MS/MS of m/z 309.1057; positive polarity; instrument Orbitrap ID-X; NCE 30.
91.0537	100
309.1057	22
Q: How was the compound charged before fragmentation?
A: [M+H]+
Q: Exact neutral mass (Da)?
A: 308.0983
Q: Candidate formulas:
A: C18H16N2OS (+0.3 ppm), C8H20ClF2N4O2P (+1.2 ppm), C14H19ClF2O3 (-2.1 ppm), C12H19Cl2FN4 (+4.4 ppm); 22 CHNOPSFCl formulas within 5 ppm
Q: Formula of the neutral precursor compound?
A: C18H16N2OS
Q: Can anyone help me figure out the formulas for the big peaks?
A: 91.0537 C7H7+
Q: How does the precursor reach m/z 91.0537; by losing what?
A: C11H10N2OS
Q: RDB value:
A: 12
Q: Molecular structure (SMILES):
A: Cc1ccc2c(c1)N=C1C(CC(=O)N1Cc1ccccc1)S2
